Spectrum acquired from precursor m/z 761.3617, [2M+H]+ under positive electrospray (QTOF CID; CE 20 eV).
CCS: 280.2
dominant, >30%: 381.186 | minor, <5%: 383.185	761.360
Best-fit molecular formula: C19H28N2O4S.
